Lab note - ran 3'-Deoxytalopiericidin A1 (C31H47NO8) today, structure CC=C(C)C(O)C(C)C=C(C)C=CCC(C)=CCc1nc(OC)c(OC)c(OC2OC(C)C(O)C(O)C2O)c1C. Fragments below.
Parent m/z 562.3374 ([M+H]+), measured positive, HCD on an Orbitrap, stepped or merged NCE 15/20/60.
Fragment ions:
strong (>30%): 398.269 416.280
medium (5-30%): 67.054 85.065 95.085 168.066 182.082 183.089 208.097
weak (<5%): 57.070 93.070 107.085 119.086 161.132 167.058 206.081 209.105 236.128 332.222 562.337
